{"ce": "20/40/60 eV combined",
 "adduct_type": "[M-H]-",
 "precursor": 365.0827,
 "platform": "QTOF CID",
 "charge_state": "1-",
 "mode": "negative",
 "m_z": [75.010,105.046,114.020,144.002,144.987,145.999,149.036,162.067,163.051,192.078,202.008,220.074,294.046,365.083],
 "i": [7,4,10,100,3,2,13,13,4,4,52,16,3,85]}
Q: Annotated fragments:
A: 220.074 C10H10N3O3-, 202.008 C8H6ClFNO2-, 162.067 C8H8N3O-, 149.036 C7H5N2O2-, 144.002 C6H4ClFN-
Q: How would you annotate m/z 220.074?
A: C10H10N3O3-
Q: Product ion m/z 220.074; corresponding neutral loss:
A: C6H5ClFN
Q: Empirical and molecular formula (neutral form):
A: C16H16ClFN4O3
Q: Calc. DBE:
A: 10
Q: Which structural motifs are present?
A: amide; lactam; benzene ring; morpholine; pyrazole; aryl fluoride; aryl chloride
Q: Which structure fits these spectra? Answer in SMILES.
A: CN1C(=O)COC(C(=O)Nc2cccc(F)c2Cl)C1c1cnn(C)c1
